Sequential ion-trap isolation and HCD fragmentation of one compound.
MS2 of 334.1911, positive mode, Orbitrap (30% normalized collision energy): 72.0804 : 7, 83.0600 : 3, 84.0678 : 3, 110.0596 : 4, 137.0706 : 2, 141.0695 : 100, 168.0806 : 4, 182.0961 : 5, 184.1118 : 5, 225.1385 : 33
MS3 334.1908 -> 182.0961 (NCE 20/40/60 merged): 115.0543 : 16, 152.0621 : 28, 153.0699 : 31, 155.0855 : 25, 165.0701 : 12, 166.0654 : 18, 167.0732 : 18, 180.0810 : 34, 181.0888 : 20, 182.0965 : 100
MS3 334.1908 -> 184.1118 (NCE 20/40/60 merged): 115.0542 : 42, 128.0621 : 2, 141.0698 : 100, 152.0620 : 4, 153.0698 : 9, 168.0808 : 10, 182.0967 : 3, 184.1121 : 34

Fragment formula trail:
C21H24N3O+ -(C8H12N2O)-> C13H12N+
C21H24N3O+ -(C8H10N2O)-> C13H14N+
Question: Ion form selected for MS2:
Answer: [M+H]+
Question: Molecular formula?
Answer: C21H23N3O
Question: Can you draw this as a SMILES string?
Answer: CC(=NN1CCN(Cc2cccc3ccccc23)CC1)c1ccco1
